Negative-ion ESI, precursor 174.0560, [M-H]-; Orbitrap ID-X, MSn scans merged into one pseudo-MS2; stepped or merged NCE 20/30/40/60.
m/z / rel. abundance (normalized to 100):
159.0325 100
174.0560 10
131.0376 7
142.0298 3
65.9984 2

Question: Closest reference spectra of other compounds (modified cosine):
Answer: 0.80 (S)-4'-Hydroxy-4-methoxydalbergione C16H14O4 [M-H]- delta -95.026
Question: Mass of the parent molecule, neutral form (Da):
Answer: 175.0633
Question: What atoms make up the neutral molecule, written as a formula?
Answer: C10H9NO2
Question: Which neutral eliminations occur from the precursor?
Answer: CH3 (a methyl radical) to 159.0325
Question: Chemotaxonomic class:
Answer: Isoquinolones and derivatives
Question: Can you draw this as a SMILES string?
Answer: COc1c[nH]c(=O)c2ccccc12
Question: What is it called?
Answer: 4-methoxy-2h-isoquinolin-1-one
